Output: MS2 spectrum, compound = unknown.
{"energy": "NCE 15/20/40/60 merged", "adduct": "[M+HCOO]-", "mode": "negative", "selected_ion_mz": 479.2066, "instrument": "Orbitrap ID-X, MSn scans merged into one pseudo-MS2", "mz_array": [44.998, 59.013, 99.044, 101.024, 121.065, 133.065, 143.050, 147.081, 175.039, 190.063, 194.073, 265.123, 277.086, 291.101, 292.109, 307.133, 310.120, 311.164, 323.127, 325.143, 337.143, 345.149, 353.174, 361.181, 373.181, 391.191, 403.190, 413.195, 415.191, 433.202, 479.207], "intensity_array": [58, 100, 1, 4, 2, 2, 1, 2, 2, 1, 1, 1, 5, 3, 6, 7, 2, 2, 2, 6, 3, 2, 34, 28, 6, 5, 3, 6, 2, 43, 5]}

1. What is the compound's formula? C24H31FO6
2. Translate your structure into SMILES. CC(=O)OCC(=O)C1(O)C(C)CC2C3CCC4=CC(=O)C=CC4(C)C3(F)C(O)CC21C
3. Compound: Dexamethasone acetate
